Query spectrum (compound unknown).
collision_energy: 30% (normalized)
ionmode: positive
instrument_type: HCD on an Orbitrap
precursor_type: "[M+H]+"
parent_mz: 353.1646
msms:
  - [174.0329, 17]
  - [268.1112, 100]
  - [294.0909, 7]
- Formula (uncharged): C16H24N4O3S
- Top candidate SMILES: CC(C)NC(=O)NS(=O)(=O)c1cnccc1NC1CC2CCC1C2
